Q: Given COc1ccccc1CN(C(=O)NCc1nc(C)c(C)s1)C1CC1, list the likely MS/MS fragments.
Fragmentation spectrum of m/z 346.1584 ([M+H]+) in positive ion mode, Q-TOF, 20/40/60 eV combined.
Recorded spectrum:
strong (>30%): 91.055 [C7H7+] 121.065 [C8H9O+] 126.038 [C6H8NS+] 169.044 [C7H9N2OS+] 178.123 [C11H16NO+]
medium (5-30%): 86.019 93.071 [C7H9+]
weak (<5%): 263.122 346.159 [C18H24N3O2S+]
CCS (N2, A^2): 182.2
